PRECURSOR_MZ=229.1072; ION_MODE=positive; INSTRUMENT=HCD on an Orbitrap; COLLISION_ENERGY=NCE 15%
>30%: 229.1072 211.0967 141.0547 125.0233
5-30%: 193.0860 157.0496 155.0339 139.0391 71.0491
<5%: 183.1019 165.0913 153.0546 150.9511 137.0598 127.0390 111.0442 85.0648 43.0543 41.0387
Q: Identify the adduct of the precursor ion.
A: [M+H]+
Q: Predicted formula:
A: C11H16O5
Q: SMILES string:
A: CCCC(O)C(O)c1cc(OC)cc(=O)o1
Q: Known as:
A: (1'S,2'R)-LL-P880gamma
